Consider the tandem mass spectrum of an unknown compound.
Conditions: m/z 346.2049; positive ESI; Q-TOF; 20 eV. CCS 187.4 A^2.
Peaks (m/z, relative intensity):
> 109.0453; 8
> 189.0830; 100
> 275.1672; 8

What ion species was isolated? [M+H]+
Exact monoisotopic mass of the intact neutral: 345.1965
Identify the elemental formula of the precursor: C18H25FN5O+
Which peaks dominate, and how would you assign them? 275.1672 C15H20FN4+; 189.0830 C11H10FN2+; 109.0453 C7H6F+
Name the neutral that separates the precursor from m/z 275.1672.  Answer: C3H5NO
Molecular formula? C18H24FN5O
Detected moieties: secondary amine, urea, benzene ring, pyrrolidine, pyrazole, aryl fluoride
Compound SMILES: n1(Cc2ccc(F)cc2)cc(CNC2CCN(C(=O)NCC)C2)cn1
